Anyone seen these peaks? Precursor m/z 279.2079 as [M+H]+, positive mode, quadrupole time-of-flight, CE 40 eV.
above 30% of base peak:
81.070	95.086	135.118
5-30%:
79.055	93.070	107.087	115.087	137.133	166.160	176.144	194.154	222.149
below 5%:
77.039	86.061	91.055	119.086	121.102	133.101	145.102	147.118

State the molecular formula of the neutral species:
C16H26N2O2
Which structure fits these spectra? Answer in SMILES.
CCN1CN(C(=O)C2CCC3CCCCC3C2)CC1=O
